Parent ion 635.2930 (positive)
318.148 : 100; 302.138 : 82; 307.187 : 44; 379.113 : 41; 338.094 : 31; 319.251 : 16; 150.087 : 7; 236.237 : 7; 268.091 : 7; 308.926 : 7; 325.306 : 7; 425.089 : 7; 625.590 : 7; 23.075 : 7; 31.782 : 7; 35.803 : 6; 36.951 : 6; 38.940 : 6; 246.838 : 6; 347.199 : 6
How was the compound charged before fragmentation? [2M+H]+
Based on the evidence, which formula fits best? C18H20FNO3
Calculate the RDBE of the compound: 9
Instrument: Bruker timsTOF Pro 2
Which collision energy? 20/40/60 eV combined
Collision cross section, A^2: 240.0
